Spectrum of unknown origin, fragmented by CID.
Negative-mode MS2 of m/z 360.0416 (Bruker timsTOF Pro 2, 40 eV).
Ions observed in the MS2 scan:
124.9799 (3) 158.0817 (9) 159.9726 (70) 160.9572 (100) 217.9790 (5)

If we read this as [M-H]-, the neutral should be 360.0416 + 1.0073 = 361.0489 Da.
Within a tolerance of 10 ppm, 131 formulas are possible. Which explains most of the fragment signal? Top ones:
C10H14ClF2N3O7 +0.1 ppm, 100%
C9H14F3N5O3S2 -0.4 ppm, 100%
C8H17Cl2N7O3S -0.5 ppm, 100%
C9H14F2N3O8P +0.6 ppm, 100%
C15H17Cl2NO5 +1.4 ppm, 100%
Parsimony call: C15H17Cl2NO5 (+1.4 ppm, RDBE 7) beats C10H14ClF2N3O7, which covers the fragments equally but needs more heteroatom kinds.
Consistent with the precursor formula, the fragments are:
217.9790 C8H6Cl2NO2-, loss of C7H10O3
160.9572 C6H3Cl2O-, loss of C9H13NO4
158.0817 C7H12NO3-, loss of C8H4Cl2O2
124.9799 C6H2ClO-, loss of C9H14ClNO4
Pretty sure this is O=C(O)CC1(NC(=O)COc2ccc(Cl)cc2Cl)CCOCC1 - formula checks out as C15H17Cl2NO5.
